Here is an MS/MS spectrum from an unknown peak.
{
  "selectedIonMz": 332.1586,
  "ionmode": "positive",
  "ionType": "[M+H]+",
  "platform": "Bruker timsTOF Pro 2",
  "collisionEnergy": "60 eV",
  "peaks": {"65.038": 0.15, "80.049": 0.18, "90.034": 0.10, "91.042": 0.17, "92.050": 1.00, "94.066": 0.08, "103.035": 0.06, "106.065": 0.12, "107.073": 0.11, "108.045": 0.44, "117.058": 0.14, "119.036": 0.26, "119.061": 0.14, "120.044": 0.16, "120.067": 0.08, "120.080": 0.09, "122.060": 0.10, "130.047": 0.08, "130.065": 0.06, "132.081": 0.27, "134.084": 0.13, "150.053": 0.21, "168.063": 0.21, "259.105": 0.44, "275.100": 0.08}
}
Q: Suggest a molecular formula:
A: C15H20F3N3O2
Q: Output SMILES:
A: CN(C)Cc1ccc(C(=O)N2CCCC(O)(C(F)(F)F)C2)cn1
